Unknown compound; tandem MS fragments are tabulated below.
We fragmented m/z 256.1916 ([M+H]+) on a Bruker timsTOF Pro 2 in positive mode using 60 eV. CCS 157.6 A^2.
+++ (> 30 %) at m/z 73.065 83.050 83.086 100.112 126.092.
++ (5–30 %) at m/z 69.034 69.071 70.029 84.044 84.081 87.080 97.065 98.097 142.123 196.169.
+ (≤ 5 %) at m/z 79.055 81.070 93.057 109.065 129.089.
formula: C14H25NO3
smiles: COC(=O)CC(C)(C)CC(=O)N1CC(C)C(C)C1
